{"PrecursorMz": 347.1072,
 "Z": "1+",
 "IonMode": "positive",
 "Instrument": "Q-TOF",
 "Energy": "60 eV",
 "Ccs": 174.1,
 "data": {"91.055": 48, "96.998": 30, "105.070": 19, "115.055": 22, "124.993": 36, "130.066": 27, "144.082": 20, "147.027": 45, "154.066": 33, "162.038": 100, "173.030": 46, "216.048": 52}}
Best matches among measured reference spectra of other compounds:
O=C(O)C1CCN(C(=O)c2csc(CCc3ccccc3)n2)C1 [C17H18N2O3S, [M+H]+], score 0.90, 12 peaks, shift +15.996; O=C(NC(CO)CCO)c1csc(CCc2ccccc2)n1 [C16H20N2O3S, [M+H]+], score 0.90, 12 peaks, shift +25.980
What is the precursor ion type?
[M+H]+
MONOISOTOPIC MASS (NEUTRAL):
346.0987
Chemical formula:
C17H18N2O4S
Structure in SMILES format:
O=C(O)C1COCCN1C(=O)c1csc(CCc2ccccc2)n1
